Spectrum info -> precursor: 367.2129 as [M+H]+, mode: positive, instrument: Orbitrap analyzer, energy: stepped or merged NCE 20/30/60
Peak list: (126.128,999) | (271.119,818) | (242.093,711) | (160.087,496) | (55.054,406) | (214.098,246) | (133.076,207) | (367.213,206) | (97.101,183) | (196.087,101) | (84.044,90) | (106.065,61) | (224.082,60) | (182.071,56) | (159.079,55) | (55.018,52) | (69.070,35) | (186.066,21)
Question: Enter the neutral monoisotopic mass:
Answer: 366.2056
Question: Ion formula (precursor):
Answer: C21H27N4O2+
Question: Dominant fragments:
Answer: 271.119 C14H15N4O2+, 242.093 C13H12N3O2+, 126.128 C8H16N+
Question: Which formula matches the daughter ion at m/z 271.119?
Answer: C14H15N4O2+
Question: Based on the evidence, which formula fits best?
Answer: C21H26N4O2
Question: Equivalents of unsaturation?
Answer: 11
Question: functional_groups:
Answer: amide, lactam, benzene ring, pyrazole
Question: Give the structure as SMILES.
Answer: CC1CCC(N2CC(C(=O)Nc3cn[nH]c3-c3ccccc3)CC2=O)CC1
